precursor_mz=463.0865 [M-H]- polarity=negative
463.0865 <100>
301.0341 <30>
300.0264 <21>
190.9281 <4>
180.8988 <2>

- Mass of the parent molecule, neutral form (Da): 464.0955
- Proposed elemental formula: C21H20O12
- What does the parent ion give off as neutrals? C6H10O5 (an anhydrohexose) to 301.0341
- Pathway, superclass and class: Shikimates and Phenylpropanoids > Flavonoids
- Functional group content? phenol, alcohol, glycoside, benzene ring
- Structure, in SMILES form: O=c1c(OC2OC(CO)C(O)C(O)C2O)c(-c2ccc(O)c(O)c2)oc2cc(O)cc(O)c12
- What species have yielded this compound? Hypericum perforatum, Malus pumila, Malus domestica and 1007 more
- Instrument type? Orbitrap ID-X
- Energy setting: NCE 20
